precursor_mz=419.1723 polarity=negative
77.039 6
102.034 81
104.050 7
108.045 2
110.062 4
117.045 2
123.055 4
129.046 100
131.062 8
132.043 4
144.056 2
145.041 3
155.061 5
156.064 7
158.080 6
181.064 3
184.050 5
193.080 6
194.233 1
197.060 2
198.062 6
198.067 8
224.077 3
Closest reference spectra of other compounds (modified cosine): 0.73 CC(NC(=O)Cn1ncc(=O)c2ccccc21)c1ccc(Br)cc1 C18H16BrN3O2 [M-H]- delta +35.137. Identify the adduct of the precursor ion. [M+HCOO]-. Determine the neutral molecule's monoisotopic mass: 374.1743. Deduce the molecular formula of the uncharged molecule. C22H22N4O2. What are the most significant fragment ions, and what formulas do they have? 184.050 C10H6N3O-, 131.062 C8H7N2-, 129.046 C8H5N2-, 123.055 C6H7N2O-, 104.050 C7H6N-, 77.039 C6H5-. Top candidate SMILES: O=C(NCc1ccccc1)C1CCN(C(=O)c2cnc3ccccc3n2)CC1. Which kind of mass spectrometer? Bruker timsTOF Pro 2. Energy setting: 60 eV. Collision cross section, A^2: 211.5.
